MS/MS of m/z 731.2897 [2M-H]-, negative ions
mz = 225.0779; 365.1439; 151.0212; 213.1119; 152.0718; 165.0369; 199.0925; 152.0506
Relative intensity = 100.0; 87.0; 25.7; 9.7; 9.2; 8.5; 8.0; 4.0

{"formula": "C20H19FN4O2", "groups": "amide, methoxy, benzene ring, aryl fluoride", "smiles": "n1[nH]c(-c2cccc(NC(=O)Cc3cc(F)ccc3OC)c2)nc1C1CC1", "instrument": "Bruker timsTOF Pro 2", "collision_energy": "60 eV", "ccs": "274.7"}
